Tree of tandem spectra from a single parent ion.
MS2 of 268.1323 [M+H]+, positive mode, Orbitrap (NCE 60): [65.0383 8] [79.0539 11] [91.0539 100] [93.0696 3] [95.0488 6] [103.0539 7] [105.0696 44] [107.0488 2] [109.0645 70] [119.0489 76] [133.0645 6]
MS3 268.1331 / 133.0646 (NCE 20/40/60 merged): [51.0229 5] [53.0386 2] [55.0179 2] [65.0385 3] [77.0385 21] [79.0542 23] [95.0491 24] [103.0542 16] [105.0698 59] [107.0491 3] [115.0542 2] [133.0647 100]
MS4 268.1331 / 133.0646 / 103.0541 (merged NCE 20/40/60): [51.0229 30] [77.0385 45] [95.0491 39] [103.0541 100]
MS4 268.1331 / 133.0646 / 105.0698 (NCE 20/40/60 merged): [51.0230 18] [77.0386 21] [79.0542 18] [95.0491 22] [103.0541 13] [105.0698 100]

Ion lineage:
C17H18NO2+, minus C8H9NO gives C9H9O+, minus CH2O gives C8H7+
C17H18NO2+, minus C8H9NO gives C9H9O+, minus CO gives C8H9+
Question: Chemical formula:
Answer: C17H17NO2
Question: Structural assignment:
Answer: Cc1cccc(C(=O)NC2COc3ccccc3C2)c1
